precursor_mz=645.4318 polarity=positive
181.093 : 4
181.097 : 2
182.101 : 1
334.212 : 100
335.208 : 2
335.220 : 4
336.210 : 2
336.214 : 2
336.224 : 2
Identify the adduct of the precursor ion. [2M+Na]+
Monoisotopic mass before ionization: 311.2209
Which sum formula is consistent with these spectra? C16H29N3O3
Give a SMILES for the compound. CCOC(=O)N1CCN(C(=O)NC2CCC(C)CC2C)CC1
MS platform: Bruker timsTOF Pro 2
CE: 60 eV
CCS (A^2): 254.6
